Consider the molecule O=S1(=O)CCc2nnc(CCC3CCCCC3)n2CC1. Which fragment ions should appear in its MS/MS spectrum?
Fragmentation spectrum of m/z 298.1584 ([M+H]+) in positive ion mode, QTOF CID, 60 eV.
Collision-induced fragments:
{"peakList": {"97.0642": 130, "109.0640": 390, "110.0715": [210, "C5H8N3+"], "122.0719": [518, "C6H8N3+"], "136.0877": [999, "C7H10N3+"], "150.1034": [607, "C8H12N3+"], "206.1660": [369, "C12H20N3+"], "232.1817": [243, "C14H22N3+"]}}
